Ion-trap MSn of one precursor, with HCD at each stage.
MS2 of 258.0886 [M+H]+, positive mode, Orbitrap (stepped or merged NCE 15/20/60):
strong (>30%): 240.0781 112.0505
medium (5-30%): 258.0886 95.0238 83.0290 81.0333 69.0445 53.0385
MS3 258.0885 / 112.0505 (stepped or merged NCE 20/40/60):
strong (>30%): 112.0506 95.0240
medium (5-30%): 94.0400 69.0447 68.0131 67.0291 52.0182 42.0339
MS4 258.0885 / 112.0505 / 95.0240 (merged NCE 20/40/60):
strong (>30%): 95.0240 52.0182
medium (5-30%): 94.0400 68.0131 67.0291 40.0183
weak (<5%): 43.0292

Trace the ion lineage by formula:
C10H13FN3O4+, minus C6H7FO3 gives C4H6N3O+, minus H3N gives C4H3N2O+
Elemental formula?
C10H12FN3O4
Elucidated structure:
OCC1=C(F)C(n2ccc(N)nc2=O)C(O)C1O
